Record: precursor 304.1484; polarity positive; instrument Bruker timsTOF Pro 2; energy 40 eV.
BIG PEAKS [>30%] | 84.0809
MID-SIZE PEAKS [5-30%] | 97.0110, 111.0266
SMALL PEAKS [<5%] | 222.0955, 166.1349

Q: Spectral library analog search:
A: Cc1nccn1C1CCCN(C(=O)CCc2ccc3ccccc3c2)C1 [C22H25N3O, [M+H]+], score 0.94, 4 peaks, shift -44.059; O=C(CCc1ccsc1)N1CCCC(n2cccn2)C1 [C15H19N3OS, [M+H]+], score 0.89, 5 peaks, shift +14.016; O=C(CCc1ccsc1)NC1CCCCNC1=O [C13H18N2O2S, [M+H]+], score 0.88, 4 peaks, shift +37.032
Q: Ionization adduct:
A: [M+H]+
Q: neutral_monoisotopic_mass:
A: 303.1405
Q: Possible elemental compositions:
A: C10H20F3N3O4 (+1.8 ppm), C16H21N3OS (+1.9 ppm), C10H24Cl2FN5 (+6.1 ppm), C18H19F2NO (-7.7 ppm), C13H25N3OS2 (-9.2 ppm); 28 CHNOPSFCl formulas within 10 ppm
Q: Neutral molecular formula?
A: C16H21N3OS
Q: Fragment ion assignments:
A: 111.0266 C6H7S+; 97.0110 C5H5S+; 84.0809 C5H10N+
Q: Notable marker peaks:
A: 84.0809 = tetrahydropyridinium (piperidine type)
Q: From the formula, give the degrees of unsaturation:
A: 8
Q: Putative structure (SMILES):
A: Cc1cnn(C2CCCN(C(=O)CCc3ccsc3)C2)c1
